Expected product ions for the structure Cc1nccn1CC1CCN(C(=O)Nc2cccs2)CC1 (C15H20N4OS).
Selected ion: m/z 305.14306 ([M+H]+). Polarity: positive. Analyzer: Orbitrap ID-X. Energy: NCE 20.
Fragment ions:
305.14286 100 C15H21N4OS+
223.08995 27 C11H15N2OS+
180.14945 8 C10H18N3+
98.09623 80 C6H12N+
83.06019 10 C4H7N2+
